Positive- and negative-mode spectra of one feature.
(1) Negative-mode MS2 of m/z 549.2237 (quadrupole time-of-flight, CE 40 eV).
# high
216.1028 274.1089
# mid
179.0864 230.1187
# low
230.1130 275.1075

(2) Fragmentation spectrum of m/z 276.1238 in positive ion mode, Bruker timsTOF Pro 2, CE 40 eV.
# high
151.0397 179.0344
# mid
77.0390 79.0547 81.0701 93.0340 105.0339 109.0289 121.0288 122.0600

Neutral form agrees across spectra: 275.1155 from 549.2237 as [2M-H]-, 275.1165 from 276.1238 as [M+H]+.
1. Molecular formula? C15H17NO4
2. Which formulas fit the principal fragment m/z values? from the [2M-H]- precursor, 274.1089 C15H16NO4-; 230.1187 C14H16NO2-; 216.1028 C13H14NO2-
3. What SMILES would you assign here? O=C(O)COc1cccc(C(=O)NCC2CC=CC2)c1
